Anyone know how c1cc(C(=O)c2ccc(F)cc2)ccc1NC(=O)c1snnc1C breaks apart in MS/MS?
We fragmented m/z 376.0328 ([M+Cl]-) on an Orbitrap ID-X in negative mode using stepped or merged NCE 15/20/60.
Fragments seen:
(70.9955 | 999)
(252.0819 | 99)
(340.0568 | 860)
